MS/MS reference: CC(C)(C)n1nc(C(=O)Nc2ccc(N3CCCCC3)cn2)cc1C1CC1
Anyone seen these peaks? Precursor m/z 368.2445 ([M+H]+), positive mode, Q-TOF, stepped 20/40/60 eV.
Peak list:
strong (>30%): 368.245 [C21H30N5O+] 312.183 [C17H22N5O+] 294.172 [C17H20N5+] 135.056 [C7H7N2O+]
medium (5-30%): 178.135 [C10H16N3+] 161.108 [C10H13N2+]
weak (<5%): 179.131 177.127 176.119 [C10H14N3+] 133.077 [C8H9N2+] 95.061 [C5H7N2+] 77.039
Ion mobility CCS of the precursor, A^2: 202.2
